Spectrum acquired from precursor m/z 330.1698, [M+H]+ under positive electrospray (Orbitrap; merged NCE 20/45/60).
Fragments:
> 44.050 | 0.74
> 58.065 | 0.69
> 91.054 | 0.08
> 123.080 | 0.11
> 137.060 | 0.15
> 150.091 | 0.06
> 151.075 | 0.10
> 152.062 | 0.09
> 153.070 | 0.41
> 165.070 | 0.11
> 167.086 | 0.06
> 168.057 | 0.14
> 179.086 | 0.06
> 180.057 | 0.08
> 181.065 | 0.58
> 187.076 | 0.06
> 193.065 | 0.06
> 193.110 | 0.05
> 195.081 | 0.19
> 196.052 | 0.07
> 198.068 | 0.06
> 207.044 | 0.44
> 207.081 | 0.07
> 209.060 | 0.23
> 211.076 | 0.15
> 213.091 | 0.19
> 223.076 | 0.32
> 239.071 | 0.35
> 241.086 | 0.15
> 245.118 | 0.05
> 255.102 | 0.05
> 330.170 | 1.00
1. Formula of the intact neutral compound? C19H23NO4
2. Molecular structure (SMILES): COC1=CC2C3Cc4ccc(OC)c(O)c4C2(CCN3C)CC1=O
3. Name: Sinomenine
